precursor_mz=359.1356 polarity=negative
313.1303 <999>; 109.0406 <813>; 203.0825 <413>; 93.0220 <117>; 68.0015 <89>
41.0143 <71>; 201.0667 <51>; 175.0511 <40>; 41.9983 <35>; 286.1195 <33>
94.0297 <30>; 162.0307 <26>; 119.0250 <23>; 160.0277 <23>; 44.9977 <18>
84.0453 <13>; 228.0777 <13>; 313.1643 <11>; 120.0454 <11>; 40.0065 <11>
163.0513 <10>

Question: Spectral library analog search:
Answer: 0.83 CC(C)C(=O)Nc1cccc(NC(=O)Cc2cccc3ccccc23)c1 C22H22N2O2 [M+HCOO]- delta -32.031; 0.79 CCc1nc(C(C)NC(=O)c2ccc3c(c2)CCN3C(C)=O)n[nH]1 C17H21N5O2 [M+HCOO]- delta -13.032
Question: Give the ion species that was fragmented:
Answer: [M+HCOO]-
Question: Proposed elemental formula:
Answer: C16H18N4O3
Question: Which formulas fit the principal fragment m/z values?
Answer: 313.1303 C16H17N4O3-, 203.0825 C11H11N2O2-, 201.0667 C11H9N2O2-, 175.0511 C9H7N2O2-, 109.0406 C5H5N2O-, 93.0220 C5H3NO-, 68.0015 C2N2O-, 41.0143 CHN2-
Question: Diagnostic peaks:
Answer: 41.9983 = cyanate
Question: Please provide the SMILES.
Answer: O=C(c1cncc(O)c1)N1CCCCC1c1noc(C2CC2)n1
Question: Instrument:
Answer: Orbitrap ID-X, MSn scans merged into one pseudo-MS2
Question: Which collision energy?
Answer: stepped or merged NCE 15/20/40/60
